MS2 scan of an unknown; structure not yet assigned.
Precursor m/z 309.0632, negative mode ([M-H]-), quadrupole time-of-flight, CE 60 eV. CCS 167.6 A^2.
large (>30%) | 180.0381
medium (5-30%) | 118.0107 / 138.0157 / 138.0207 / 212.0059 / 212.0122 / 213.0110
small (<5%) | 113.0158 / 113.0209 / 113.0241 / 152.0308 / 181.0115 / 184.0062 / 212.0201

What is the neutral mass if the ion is [M-H]-? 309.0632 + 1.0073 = 310.0705 Da.
10 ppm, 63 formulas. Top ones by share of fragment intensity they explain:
C13H12F2N4OS +1.6 ppm, 100%
C13H15FN4S2 -5.6 ppm, 95%
C9H19N4O2PS2 +5.7 ppm, 99%
Candidates C13H12F2N4OS and C9H19N4O2PS2 explain the spectrum equally; C13H12F2N4OS is correct (+1.6 ppm, RDBE 9).
Subformula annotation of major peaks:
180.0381 C8H4F2N3-, loss of C5H7NOS
113.0209 C6H3F2-, loss of C7H8N4OS
Substructures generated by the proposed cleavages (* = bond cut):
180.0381 *c1n[nH]c(-c2cc(F)cc(F)c2)n1
113.0209 *c1cc(F)cc(F)c1
All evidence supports C13H12F2N4OS with the connectivity n1[nH]c(-c2cc(F)cc(F)c2)nc1SC1CCN(C)C1=O.
